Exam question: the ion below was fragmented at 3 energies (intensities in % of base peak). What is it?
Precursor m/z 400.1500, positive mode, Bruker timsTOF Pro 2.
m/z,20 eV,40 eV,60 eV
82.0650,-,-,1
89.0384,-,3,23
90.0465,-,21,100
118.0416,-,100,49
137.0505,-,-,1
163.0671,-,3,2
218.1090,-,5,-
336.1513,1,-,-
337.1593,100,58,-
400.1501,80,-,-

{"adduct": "[M+H]+", "fragments": "337.1593 C20H20FN3O+; 89.0384 C7H5+", "formula": "C21H22FN3O2S", "smiles": "CS(=O)Cc1cccc(C(=O)N2CCC(c3nc4c(F)cccc4[nH]3)CC2)c1"}
